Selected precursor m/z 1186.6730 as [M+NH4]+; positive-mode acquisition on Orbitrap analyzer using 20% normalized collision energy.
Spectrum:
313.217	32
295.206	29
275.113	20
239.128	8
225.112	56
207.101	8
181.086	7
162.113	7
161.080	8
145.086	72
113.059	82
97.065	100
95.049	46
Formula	C60H96O22
Groups	ester; ketone; alcohol; methoxy; glycoside; steroid-type tetracycle
Smiles	CC=C(C)C(=O)OC1CC2C(CC=C3CC(OC4CC(OC)C(OC5CC(OC)C(OC6CC(OC)C(OC7CC(OC)C(OC8OC(CO)C(O)C(O)C8O)C(C)O7)C(C)O6)C(C)O5)C(C)O4)CCC32C)C2(O)CCC(C(C)=O)C12C
Name	Hoodigoside I
